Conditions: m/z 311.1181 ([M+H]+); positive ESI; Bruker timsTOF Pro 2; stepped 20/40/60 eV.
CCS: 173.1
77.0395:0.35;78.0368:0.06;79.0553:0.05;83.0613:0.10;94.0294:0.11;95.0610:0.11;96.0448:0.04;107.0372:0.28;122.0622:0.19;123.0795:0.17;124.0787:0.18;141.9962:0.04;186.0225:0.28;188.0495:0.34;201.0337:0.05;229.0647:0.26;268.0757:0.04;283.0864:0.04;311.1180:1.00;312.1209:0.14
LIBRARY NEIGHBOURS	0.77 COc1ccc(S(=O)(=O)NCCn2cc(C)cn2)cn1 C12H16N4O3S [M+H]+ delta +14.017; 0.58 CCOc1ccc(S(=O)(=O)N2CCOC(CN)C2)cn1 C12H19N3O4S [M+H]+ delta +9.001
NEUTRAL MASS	310.1100
CANDIDATE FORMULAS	C11H12F2N8O (+2.0 ppm), C11H23N2O4PS (-2.6 ppm), C13H18N4O3S (+2.8 ppm), C12H23ClN2O3S (-3.1 ppm), C16H20FO3P (-8.3 ppm); 46 CHNOPSFCl formulas within 10 ppm
FORMULA	C13H18N4O3S
PRECURSOR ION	C13H19N4O3S+
FRAGMENTS	283.0864 C11H15N4O3S+, 229.0647 C9H13N2O3S+, 201.0337 C7H9N2O3S+, 188.0495 C6H10N3O2S+, 186.0225 C7H8NO3S+, 95.0610 C5H7N2+, 94.0294 C5H4NO+, 83.0613 C4H7N2+
SMILES	CCOc1ccc(S(=O)(=O)NCCn2cc(C)cn2)cn1
